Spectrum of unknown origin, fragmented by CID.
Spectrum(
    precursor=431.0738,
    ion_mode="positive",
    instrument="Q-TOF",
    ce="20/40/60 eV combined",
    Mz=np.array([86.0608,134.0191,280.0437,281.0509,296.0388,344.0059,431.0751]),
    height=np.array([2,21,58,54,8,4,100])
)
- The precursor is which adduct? [M+H]+
- Which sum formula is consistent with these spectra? C20H18N2O5S2
- Canonical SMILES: O=C(O)c1cccc(-c2nc(-c3ccc(S(=O)(=O)N4CCOCC4)cc3)cs2)c1
